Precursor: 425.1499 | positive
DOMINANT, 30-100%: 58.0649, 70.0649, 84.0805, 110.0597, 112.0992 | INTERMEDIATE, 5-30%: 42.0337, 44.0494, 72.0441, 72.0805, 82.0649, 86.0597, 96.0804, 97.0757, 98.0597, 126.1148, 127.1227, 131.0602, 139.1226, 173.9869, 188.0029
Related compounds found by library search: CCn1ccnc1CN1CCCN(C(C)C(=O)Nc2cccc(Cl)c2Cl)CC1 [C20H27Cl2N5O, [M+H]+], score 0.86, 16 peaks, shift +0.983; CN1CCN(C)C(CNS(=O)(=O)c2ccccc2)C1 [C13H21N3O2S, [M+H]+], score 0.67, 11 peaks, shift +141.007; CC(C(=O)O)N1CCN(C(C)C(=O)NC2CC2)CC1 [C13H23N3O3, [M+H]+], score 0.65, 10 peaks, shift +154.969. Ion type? [M+H]+. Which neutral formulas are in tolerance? C20H26Cl2N4O2 (-1.6 ppm), C14H20F4N8OS (+2.2 ppm), C12H22F5N6O3P (+3.6 ppm), C19H17FN8O3 (+4.4 ppm); 112 CHNOPSFCl formulas within 5 ppm. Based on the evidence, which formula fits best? C20H26Cl2N4O2. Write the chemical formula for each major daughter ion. 112.0992 C6H12N2+; 110.0597 C6H8NO+; 84.0805 C5H10N+; 70.0649 C4H8N+; 58.0649 C3H8N+. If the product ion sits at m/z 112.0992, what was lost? C14H15Cl2N2O2. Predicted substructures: amide, tertiary amine, benzene ring, aryl chloride. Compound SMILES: Cc1nc(CN2CCCN(C(C)C(=O)Nc3cccc(Cl)c3Cl)CC2)oc1C. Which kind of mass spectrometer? Orbitrap ID-X. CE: NCE 60.
